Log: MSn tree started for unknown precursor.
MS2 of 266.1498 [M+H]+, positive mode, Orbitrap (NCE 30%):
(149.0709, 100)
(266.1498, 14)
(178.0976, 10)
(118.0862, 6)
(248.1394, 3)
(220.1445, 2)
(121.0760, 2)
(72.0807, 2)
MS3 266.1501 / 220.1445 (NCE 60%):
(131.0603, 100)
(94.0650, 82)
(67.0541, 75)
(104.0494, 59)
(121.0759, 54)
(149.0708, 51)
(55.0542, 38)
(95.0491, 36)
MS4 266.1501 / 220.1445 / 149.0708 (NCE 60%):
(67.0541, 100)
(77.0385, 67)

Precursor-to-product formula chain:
C13H20N3O3+, minus CH2O2 gives C12H18N3O+, minus C4H9N gives C8H9N2O+
formula: C13H19N3O3
smiles: CC(C)c1ncncc1C(=O)NCC(C)(C)C(=O)O
name: 2,2-dimethyl-3-{[4-(propan-2-yl)pyrimidin-5-yl]formamido}propanoic acid
